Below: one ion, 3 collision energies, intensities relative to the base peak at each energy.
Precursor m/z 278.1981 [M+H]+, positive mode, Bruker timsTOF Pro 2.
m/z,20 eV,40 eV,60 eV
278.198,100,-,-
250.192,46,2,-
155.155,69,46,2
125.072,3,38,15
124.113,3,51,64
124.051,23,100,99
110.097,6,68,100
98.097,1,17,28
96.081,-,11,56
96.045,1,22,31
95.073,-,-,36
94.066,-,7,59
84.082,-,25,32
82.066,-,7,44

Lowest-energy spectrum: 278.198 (C14H24N5O+) on top. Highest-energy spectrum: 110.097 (C7H12N+) on top.
{"fragments": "155.155 C9H19N2+; 124.113 C8H14N+; 124.051 C5H6N3O+; 110.097 C7H12N+; 98.097 C6H12N+; 96.081 C6H10N+; 96.045 C5H6NO+; 95.073 C6H9N+", "formula": "C14H23N5O", "smiles": "C1CC2C(CCCN2C)CN1C(=O)Cc1cnnn1C"}
